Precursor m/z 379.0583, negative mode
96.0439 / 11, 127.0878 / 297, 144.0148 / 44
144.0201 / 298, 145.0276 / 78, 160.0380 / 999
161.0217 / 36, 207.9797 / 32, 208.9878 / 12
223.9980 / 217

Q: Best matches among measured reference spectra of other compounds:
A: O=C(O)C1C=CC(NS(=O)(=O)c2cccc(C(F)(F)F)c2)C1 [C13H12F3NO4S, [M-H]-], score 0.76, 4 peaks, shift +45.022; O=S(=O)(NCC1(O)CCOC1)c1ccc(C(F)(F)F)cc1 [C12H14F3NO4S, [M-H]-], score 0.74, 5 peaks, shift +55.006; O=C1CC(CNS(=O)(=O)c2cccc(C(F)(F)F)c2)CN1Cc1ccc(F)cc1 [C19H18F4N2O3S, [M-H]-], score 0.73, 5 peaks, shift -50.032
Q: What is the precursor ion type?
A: [M-H]-
Q: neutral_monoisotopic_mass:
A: 380.0654
Q: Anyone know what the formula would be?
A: C14H15F3N2O5S
Q: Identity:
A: 4-{[(2-methyl-5-oxopyrrolidin-2-yl)methyl]sulfamoyl}-2-(trifluoromethyl)benzoic acid
Q: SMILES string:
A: c1(C(=O)O)ccc(S(=O)(=O)NCC2(C)CCC(=O)N2)cc1C(F)(F)F
Q: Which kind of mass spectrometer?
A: Bruker timsTOF Pro 2
Q: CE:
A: 60 eV
Q: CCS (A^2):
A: 182.2
